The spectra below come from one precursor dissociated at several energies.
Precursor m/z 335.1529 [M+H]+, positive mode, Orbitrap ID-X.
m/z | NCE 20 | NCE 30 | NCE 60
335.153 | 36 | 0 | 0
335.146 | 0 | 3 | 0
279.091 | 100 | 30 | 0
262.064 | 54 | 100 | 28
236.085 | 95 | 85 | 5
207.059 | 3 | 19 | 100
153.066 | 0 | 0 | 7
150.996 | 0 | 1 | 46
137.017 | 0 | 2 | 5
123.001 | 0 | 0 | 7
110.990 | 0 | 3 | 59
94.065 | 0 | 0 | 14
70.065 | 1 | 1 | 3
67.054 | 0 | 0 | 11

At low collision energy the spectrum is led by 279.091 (C12H15N4O2S+); at high energy, 207.059 (C10H11N2OS+) takes over.
{"fragments": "279.091 C12H15N4O2S+, 262.064 C12H12N3O2S+, 236.085 C11H14N3OS+, 207.059 C10H11N2OS+, 150.996 C6H3N2OS+, 94.065 C6H8N+, 67.054 C5H7+", "formula": "C16H22N4O2S", "smiles": "c1cc(-c2nnc(C3CCCN(C(=O)NC(C)(C)C)C3)o2)cs1"}
